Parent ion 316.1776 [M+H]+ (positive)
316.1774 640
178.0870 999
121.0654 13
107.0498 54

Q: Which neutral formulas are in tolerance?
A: C13H22FN5O3 (-1.1 ppm), C8H23ClFN9O (+1.6 ppm), C16H21N5O2 (+2.5 ppm), C11H22ClN9 (+5.2 ppm); 23 CHNOPSFCl formulas within 10 ppm
Q: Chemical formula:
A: C16H21N5O2
Q: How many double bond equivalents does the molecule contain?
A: 9
Q: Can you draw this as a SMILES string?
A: CNC(=O)COc1ccccc1CNC1CCc2ncnn2C1
Q: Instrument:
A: Bruker timsTOF Pro 2
Q: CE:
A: 20 eV
Q: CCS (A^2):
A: 168.1
